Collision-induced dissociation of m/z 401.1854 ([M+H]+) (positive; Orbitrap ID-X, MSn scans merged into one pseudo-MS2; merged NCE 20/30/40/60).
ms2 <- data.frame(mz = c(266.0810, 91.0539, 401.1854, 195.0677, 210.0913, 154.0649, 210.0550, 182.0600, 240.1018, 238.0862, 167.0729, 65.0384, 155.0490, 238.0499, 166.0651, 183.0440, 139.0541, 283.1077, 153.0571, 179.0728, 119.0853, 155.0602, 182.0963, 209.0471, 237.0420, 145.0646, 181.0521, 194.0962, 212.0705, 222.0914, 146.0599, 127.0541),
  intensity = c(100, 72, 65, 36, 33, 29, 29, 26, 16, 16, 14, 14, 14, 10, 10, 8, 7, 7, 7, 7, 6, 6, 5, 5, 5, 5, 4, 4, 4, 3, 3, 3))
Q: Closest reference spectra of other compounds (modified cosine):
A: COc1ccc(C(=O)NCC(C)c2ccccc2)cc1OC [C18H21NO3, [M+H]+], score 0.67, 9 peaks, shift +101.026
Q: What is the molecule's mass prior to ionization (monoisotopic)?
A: 400.1787
Q: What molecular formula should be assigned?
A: C25H24N2O3
Q: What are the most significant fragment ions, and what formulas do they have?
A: 266.0810 C16H12NO3+, 240.1018 C15H14NO2+, 238.0862 C15H12NO2+, 210.0913 C14H12NO+, 210.0550 C13H8NO2+, 195.0677 C13H9NO+, 182.0600 C12H8NO+, 91.0539 C7H7+
Q: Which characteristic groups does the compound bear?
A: amide, lactam, benzene ring
Q: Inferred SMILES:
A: CCN1C(=O)c2ccccc2Oc2ccc(C(=O)NCC(C)c3ccccc3)cc21
Q: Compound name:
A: 10-ETHYL-11-OXO-N-(2-PHENYLPROPYL)-10,11-DIHYDRODIBENZO[B,F][1,4]OXAZEPINE-8-CARBOXAMIDE
